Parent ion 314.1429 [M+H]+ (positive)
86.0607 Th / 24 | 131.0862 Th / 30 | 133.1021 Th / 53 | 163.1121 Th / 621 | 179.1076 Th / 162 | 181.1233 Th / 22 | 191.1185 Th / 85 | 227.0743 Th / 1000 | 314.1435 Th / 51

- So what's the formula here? C15H23NO4S
- Which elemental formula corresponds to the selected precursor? C15H24NO4S+
- Main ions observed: 227.0743 C11H15O3S+; 163.1121 C11H15O+; 133.1021 C10H13+
- Unsaturation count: 5
- Deduced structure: COc1cc(C)c(S(=O)(=O)N2CCOCC2)cc1C(C)C
- Chemical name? 4-[4-methoxy-2-methyl-5-(propan-2-yl)benzenesulfonyl]morpholine
- Instrument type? Bruker timsTOF Pro 2
- Which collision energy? 20 eV
- CCS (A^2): 171.5
